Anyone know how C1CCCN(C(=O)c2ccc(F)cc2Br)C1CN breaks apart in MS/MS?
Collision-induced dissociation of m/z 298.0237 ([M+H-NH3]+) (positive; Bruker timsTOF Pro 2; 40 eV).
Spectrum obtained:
Mz <- c(172.938, 186.956, 200.935, 298.026)
I <- c(4, 6, 100, 11)
annotation <- c(NA, NA, "C7H3BrFO+", "C13H14BrFNO+")
